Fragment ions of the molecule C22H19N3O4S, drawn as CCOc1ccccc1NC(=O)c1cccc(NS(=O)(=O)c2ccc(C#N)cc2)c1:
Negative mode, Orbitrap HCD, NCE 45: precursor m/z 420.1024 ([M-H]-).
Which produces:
dominant (above 30% of base peak) at m/z 134.0248 [C7H4NO2-],165.9967 [C7H4NO2S-],256.0311 [C13H8N2O2S-],288.0209 [C13H8N2O4S-],326.0933,347.0493 [C19H11N2O3S-],391.0631 [C20H13N3O4S-].
intermediate (5-30%) at m/z 118.0298 [C7H4NO-],356.1398,374.0601 [C20H12N3O3S-],390.0555 [C20H12N3O4S-],420.1022 [C22H18N3O4S-].
